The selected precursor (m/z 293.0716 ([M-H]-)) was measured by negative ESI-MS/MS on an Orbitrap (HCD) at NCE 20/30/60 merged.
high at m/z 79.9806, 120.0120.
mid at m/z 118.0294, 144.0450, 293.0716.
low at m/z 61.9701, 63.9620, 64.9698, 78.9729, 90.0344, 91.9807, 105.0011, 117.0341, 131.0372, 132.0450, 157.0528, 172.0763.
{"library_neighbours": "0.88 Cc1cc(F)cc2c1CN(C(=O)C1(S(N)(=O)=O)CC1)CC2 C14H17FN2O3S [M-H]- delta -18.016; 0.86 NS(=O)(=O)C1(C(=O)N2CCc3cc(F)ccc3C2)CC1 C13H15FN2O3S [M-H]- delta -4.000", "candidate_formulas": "C12H14N4O3S (+0.7 ppm), C7H17F2N2O6P (-1.2 ppm), C10H16F2N4S2 (+1.5 ppm), C6H17Cl2FN6O2 (+5.0 ppm); 25 CHNOPSFCl formulas within 5 ppm", "formula": "C12H14N4O3S", "fragments": "120.0120 C3H6NO2S-; 79.9806 H2NO2S-; 78.9729 HNO2S-; 63.9620 O2S-; 61.9701 NOS-", "smiles": "S(=O)(=O)(NCc1cn(-c2ccc(O)cc2)nn1)C1CC1"}
